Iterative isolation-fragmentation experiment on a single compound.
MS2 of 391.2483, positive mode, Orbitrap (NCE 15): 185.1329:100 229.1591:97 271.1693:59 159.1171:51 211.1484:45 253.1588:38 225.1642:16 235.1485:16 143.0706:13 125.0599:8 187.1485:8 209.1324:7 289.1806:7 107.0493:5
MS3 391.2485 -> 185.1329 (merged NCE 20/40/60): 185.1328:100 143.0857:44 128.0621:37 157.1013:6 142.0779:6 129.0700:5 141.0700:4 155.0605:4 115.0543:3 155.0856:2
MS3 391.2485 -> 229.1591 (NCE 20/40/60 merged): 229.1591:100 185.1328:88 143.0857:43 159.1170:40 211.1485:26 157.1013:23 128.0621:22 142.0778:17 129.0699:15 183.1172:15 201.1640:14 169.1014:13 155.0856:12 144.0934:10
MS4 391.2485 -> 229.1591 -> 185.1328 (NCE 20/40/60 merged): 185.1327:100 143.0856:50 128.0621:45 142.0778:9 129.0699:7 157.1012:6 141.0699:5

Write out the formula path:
C23H35O5+ -(C9H18O5)-> C14H17+
C23H35O5+ -(C7H14O4)-> C16H21O+ -(C2H4O)-> C14H17+
Q: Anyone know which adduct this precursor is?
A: [M+H-H2O]+
Q: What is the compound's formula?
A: C23H36O6
Q: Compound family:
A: Organic acids and derivatives > Hydroxy acids and derivatives > Medium-chain hydroxy acids and derivatives
Q: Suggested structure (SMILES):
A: CCC(C)C(=O)OC1CCC=C2C=CC(C)C(CCC(O)CC(O)CC(=O)O)C21
Q: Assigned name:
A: Mevinic acid
